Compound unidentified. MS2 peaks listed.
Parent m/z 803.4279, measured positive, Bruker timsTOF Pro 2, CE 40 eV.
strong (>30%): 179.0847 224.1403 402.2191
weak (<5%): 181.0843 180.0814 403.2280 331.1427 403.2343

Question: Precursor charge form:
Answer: [2M+H]+
Question: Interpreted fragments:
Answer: 179.0847 C6H15N2O2S+
Question: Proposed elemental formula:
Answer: C17H31N5O4S
Question: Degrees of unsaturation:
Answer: 5
Question: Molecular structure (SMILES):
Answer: CS(=O)(=O)NC1CCCN(C(=O)NC2CCCN(C(=O)N3CCCC3)C2)C1
